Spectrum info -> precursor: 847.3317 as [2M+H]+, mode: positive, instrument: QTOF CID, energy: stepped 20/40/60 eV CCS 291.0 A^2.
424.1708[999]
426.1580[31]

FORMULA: C23H25N3O3S
